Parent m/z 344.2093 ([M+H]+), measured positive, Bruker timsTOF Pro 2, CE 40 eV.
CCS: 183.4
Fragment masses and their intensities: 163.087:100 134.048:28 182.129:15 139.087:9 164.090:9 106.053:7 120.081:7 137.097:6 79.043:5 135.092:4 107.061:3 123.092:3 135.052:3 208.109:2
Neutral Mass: 343.2008
Precursor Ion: C18H26N5O2+
Fragments: 182.129 C9H16N3O+; 163.087 C9H11N2O+; 139.087 C7H11N2O+; 120.081 C8H10N+; 106.053 C6H6N2+
Formula: C18H25N5O2
Rdbe: 9
Groups: urea; pyridine; morpholine; pyrazole
Smiles: c1(C(CC)NC(=O)N2CCOC(c3cnn(CC)c3)C2)ccncc1
Name: 2-(1-ethyl-1H-pyrazol-4-yl)-N-[1-(pyridin-4-yl)propyl]morpholine-4-carboxamide
